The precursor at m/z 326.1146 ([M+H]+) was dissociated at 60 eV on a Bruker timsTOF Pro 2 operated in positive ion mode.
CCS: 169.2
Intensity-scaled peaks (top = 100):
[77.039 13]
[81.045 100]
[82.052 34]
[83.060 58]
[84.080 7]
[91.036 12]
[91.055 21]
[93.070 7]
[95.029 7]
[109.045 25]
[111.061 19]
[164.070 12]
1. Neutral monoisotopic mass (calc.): 325.1072
2. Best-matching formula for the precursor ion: C12H19F3N3O2S+
3. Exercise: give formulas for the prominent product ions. 83.060 C4H7N2+; 82.052 C4H6N2+; 81.045 C4H5N2+
4. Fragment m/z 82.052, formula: C4H6N2+
5. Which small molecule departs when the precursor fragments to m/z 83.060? C8H12F3NO2S
6. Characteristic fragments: 84.080 = tetrahydropyridinium (piperidine type)
7. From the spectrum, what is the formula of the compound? C12H18F3N3O2S
8. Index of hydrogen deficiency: 4
9. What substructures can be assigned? sulfonamide; piperidine; pyrazole; trifluoromethyl
10. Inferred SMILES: Cn1nccc1S(=O)(=O)N1CCC(C(F)(F)F)C(C)(C)C1
